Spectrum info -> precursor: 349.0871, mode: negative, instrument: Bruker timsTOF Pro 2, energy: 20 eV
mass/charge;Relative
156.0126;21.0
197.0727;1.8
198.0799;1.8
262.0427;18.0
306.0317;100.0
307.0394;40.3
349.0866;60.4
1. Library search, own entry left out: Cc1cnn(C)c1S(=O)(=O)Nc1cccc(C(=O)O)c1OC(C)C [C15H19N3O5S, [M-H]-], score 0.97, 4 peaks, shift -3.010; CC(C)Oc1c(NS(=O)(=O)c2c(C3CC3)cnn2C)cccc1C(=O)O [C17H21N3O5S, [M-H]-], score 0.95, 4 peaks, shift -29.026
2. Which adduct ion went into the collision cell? [M-H]-
3. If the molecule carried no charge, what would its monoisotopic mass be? 350.0936
4. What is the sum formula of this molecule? C16H18N2O5S
5. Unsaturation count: 9
6. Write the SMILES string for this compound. Cc1ccc(S(=O)(=O)Nc2cccc(C(=O)O)c2OC(C)C)cn1
